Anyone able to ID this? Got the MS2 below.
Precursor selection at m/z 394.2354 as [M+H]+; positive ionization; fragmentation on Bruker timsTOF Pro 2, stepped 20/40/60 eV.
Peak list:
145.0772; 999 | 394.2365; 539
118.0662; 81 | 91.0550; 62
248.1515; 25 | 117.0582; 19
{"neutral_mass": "393.2277", "precursor_ion": "C21H28N7O+", "fragments": "145.0772 C9H9N2+", "formula": "C21H27N7O", "rdbe": "12", "groups": "amide, secondary amine, aniline nitrogen, benzene ring, pyrrolidine, pyrazole, pyrimidine", "smiles": "CNC(=O)c1nc(C)c(C)c(N2CCC(NCc3nn(C)c4ccccc34)C2)n1"}
